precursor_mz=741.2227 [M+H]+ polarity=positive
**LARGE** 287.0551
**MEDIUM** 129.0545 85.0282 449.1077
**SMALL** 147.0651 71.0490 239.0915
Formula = C33H40O19
Fragments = 449.1077 C21H21O11+; 287.0551 C15H11O6+; 147.0651 C6H11O4+; 129.0545 C6H9O3+; 85.0282 C4H5O2+
Class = Phenylpropanoids and polyketides > Flavonoids > Flavonoid glycosides
Name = Clitorin
Smiles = c12cc(O)cc(O)c1c(=O)c(OC1OC(COC3OC(C)C(O)C(O)C3O)C(O)C(O)C1OC1OC(C)C(O)C(O)C1O)c(-c1ccc(O)cc1)o2
Reported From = Lysimachia nummularia, Lysimachia fortunei, Lysimachia christinae, Ginkgo biloba and 10 more
Instrument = Orbitrap ID-X
Collision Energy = NCE 20
